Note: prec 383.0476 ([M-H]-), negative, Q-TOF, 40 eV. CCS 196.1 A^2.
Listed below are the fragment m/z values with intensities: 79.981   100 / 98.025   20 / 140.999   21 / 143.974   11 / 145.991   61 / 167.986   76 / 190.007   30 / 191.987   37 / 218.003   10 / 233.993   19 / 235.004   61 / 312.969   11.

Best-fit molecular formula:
C16H17ClN2O5S
Predicted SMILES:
NS(=O)(=O)c1cc(C(=O)Nc2cc(Cl)ccc2OCC2CCC2)co1
